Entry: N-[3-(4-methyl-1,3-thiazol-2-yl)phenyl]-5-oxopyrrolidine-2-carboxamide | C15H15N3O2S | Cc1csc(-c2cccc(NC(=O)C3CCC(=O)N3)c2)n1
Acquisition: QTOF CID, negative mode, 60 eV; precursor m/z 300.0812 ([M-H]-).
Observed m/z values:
82.028; 3 [C4H4NO-] | 117.046; 100 [C7H5N2-] | 189.049; 24 [C10H9N2S-]
